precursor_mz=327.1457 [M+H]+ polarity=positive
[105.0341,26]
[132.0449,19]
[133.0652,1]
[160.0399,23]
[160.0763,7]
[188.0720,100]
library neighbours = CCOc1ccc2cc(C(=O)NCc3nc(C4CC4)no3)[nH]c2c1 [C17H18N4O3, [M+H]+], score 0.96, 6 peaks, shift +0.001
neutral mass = 326.1379
formula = C17H18N4O3
groups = amide, benzene ring, indole
smiles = O=C(NCc1nnc(C2CC2)o1)c1cc2ccc(OCC)cc2[nH]1
instrument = Bruker timsTOF Pro 2
collision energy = stepped 20/40/60 eV
ccs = 186.9
